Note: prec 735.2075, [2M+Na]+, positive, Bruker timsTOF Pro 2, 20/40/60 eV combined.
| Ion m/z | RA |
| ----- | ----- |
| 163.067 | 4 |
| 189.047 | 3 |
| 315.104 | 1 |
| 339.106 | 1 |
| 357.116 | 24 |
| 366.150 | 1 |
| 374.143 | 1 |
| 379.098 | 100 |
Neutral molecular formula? C18H14F2N4O2. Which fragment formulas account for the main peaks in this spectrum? 163.067 C9H8FN2+. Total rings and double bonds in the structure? 13. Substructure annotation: amide; benzene ring; pyrazole; aryl fluoride. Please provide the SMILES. CC(=O)Nc1cc(NC(=O)c2cnn(-c3ccccc3F)c2)ccc1F.
